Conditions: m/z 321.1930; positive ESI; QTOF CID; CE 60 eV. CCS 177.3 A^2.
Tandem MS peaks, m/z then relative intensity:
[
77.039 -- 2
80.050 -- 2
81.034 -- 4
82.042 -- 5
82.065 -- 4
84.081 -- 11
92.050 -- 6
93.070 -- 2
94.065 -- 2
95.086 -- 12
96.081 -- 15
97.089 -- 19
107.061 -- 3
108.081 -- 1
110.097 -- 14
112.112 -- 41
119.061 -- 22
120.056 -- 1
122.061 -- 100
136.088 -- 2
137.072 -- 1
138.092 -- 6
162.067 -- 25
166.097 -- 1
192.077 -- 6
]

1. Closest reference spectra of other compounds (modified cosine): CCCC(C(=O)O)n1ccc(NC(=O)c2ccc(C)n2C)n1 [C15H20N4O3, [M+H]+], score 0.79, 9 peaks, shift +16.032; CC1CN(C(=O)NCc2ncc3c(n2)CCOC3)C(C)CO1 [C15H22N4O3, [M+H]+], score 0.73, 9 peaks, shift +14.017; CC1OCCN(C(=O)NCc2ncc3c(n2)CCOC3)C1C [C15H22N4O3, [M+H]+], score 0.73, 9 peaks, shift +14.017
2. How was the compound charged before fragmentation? [M+H]+
3. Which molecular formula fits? C16H24N4O3
4. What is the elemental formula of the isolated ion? C16H25N4O3+
5. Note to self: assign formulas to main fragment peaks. 162.067 C8H8N3O+; 122.061 C7H8NO+; 112.112 C7H14N+
6. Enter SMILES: CC(C)(O)C1CCCN1C(=O)NCc1ncc2c(n1)CCOC2
